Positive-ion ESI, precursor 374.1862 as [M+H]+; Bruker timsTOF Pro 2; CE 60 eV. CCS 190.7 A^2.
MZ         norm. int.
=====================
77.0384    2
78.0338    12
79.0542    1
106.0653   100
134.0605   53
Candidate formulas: C23H23N3O2 (-0.3 ppm), C16H33Cl2NO4 (+0.7 ppm), C13H21F2N9O2 (+0.8 ppm), C16H28FN5S2 (+5.1 ppm); 66 CHNOPSFCl formulas within 10 ppm. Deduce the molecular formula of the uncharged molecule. C23H23N3O2. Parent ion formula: C23H24N3O2+. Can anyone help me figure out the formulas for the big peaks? 134.0605 C8H8NO+; 106.0653 C7H8N+; 78.0338 C5H4N+. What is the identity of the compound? (2R)-N,3-diphenyl-2-[3-(pyridin-2-yl)propanamido]propanamide. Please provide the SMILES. c1(CCC(=O)NC(Cc2ccccc2)C(=O)Nc2ccccc2)ccccn1.
